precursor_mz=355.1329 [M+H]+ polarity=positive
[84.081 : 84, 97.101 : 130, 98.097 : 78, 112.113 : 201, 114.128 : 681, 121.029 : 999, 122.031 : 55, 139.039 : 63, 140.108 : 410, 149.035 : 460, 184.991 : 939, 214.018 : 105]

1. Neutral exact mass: 354.1249
2. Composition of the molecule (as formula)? C16H22N2O5S
3. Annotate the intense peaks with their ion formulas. 184.991 C7H5O4S+, 140.108 C8H14NO+, 121.029 C7H5O2+, 114.128 C7H16N+, 112.113 C7H14N+
4. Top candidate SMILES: CC1CCCCN(C(=O)CNS(=O)(=O)c2ccc(C(=O)O)cc2)C1
5. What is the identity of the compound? 4-{[2-(3-methylazepan-1-yl)-2-oxoethyl]sulfamoyl}benzoic acid
6. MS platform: Bruker timsTOF Pro 2
7. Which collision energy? 40 eV
8. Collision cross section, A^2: 185.7
